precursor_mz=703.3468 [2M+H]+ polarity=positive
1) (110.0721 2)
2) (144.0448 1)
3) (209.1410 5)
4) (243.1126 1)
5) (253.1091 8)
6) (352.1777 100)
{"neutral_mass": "351.1695", "formula": "C19H21N5O2", "precursor_ion": "C38H43N10O4+", "groups": "amide, methoxy, benzene ring, indole, pyrrolidine", "smiles": "c1ccc2[nH]c(C(=O)N3CC(OC)CC3c3nnc4n3CCC4)cc2c1", "name": "2-[(2S,4R)-4-methoxy-2-{5H,6H,7H-pyrrolo[2,1-c][1,2,4]triazol-3-yl}pyrrolidine-1-carbonyl]-1H-indole", "instrument": "Bruker timsTOF Pro 2", "collision_energy": "40 eV", "ccs": "251.4"}
